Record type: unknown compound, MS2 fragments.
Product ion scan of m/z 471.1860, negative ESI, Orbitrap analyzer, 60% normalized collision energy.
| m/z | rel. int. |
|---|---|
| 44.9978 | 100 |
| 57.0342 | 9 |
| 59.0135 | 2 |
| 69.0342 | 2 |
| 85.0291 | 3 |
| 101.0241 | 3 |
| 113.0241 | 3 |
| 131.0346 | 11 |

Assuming [M+HCOO]-, subtracting the adduct gives 471.1860 - 44.9982 = 426.1878 Da for the neutral.
Filtering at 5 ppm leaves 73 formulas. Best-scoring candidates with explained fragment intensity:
C20H25F3N4O3 -0.2 ppm, 100%
C18H22N10O3 +0.4 ppm, 100%
C21H30O9 -2.8 ppm, 100%
Tied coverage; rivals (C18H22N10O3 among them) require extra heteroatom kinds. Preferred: C21H30O9, -2.8 ppm, RDBE 7.
Product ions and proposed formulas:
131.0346 C5H7O4-, loss of C17H24O7
85.0291 C4H5O2-, loss of C18H26O9
57.0342 C3H5O-, loss of C19H26O10
44.9978 CHO2-, loss of C21H30O9
Here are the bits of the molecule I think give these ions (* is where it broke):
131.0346 *OC(=O)C(=C)C(O)CO
85.0291 *C(=C)C(=O)OC
Spectrum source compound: C=C(C(=O)OC1CC2(C)C(O)CCC(C=O)C2C(O)C1C(=C)C(=O)OC)C(O)CO, C21H30O9.
